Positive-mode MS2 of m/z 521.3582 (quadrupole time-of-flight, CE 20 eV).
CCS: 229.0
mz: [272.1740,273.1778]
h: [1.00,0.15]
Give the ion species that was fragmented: [2M+Na]+
Mass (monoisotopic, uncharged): 249.1841
Provide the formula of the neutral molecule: C14H23N3O
What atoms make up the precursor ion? C28H46N6NaO2+
Equivalents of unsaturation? 5
